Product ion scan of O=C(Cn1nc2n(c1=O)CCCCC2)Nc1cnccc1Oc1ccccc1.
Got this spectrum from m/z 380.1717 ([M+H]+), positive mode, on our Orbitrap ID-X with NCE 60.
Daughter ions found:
Big peaks (> 30 %): 96.080, 166.097
Mid-size peaks (5–30 %): 69.070, 187.087
Small peaks (≤ 5 %): 55.054, 79.054, 185.071, 213.066, 240.077
